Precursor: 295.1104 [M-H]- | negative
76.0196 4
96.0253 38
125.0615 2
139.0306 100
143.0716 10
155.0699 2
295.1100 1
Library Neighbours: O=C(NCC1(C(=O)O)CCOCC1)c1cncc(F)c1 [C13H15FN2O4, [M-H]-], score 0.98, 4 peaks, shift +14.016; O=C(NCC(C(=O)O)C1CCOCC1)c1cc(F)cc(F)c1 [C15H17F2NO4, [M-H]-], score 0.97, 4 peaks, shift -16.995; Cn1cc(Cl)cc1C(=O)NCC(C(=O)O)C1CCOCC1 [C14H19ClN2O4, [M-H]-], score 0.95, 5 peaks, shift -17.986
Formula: C14H17FN2O4
Smiles: O=C(NCC(C(=O)O)C1CCOCC1)c1cncc(F)c1
Instrument: Bruker timsTOF Pro 2
Collision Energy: 40 eV
Ccs: 169.2
